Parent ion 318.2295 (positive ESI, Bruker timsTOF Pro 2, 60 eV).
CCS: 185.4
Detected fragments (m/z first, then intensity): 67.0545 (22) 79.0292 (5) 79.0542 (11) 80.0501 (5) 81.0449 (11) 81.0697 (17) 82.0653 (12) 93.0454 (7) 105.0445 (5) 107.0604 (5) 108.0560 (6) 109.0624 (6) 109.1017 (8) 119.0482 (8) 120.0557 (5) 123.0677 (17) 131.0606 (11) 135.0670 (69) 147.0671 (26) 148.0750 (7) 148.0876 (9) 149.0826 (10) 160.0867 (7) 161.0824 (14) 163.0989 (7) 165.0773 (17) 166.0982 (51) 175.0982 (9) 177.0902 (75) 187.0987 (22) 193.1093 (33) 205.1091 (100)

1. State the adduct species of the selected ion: [M+H]+
2. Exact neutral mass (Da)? 317.2216
3. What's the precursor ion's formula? C17H28N5O+
4. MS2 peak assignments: 205.1091 C10H13N4O+, 177.0902 C9H11N3O+, 135.0670 C6H7N4+
5. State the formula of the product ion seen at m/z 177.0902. C9H11N3O+
6. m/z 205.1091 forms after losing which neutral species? C7H15N
7. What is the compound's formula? C17H27N5O
8. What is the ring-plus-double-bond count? 7
9. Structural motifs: alcohol, primary amine, aniline nitrogen, pyrrolidine, pyrimidine
10. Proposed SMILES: n1cnc(N2CC(O)CC2CN)cc1NCCC1=CCCCC1
